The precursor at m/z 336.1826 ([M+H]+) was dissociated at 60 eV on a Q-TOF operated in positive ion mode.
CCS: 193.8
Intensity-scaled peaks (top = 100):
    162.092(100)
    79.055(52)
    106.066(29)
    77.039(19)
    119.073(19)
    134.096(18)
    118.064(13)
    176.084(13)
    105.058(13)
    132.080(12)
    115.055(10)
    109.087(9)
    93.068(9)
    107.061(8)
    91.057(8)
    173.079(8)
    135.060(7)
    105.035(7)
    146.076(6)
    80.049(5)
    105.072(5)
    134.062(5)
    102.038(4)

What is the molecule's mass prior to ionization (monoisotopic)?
335.1746
Composition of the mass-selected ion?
C19H22N5O+
Fragment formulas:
162.092 C10H12NO+, 106.066 C7H8N+, 79.055 C6H7+
Composition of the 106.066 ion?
C7H8N+
How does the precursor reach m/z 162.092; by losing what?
C9H10N4
Identify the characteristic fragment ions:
105.035 = benzoyl, 77.039 = phenyl
What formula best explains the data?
C19H21N5O
Hydrogen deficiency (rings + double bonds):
12
Functional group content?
amide, aniline nitrogen, benzene ring
In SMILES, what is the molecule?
c1cc(-c2nncn2C)ccc1NC(=O)c1ccc(N(C)CC)cc1
What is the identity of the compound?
4-[ethyl(methyl)amino]-N-[4-(4-methyl-4H-1,2,4-triazol-3-yl)phenyl]benzamide
